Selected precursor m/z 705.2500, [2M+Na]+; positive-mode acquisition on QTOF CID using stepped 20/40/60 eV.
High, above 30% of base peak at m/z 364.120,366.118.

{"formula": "C16H21ClFN3O2"}
